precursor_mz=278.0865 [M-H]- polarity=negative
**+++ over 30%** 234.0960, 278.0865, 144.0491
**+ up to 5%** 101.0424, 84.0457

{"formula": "C14H17NO3S", "precursor_ion": "C14H16NO3S-", "fragments": "234.0960 C13H16NOS-; 144.0491 C6H10NOS-", "groups": "carboxylic acid, amide, thioether, benzene ring", "smiles": "O=C(O)c1ccc(CNC(=O)C2CCSCC2)cc1", "instrument": "Bruker timsTOF Pro 2", "collision_energy": "20/40/60 eV combined", "ccs": "181.7"}
